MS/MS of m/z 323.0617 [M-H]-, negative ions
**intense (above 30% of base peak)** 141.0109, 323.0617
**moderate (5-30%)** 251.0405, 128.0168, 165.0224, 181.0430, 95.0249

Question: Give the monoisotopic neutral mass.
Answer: 324.0699
Question: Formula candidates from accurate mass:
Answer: C8H16F3N2O6P (-2.6 ppm), C16H12N4O2S (+2.7 ppm), C15H17ClN2O2S (-2.9 ppm), C9H16ClF3N2O5 (-3.1 ppm), C14H14FN2O4P (+4.5 ppm); 45 CHNOPSFCl formulas within 5 ppm
Question: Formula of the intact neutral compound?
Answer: C15H17ClN2O2S
Question: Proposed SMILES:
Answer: c1(C)nc(NC(=O)C(C)Oc2ccc(Cl)cc2C)sc1C
Question: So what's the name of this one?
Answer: 2-(4-chloro-2-methylphenoxy)-N-(4,5-dimethyl-1,3-thiazol-2-yl)propanamide
Question: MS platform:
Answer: Orbitrap ID-X
Question: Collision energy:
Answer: NCE 20/30/60 merged
